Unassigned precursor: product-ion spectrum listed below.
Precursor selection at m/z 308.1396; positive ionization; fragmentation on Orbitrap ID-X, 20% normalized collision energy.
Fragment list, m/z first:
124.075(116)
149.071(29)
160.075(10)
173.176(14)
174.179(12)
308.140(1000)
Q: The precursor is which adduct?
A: [M+H]+
Q: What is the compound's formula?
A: C18H17N3O2
Q: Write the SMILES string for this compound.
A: Cc1ccc(-c2ocnc2C(=O)Nc2cc(C)nc(C)c2)cc1
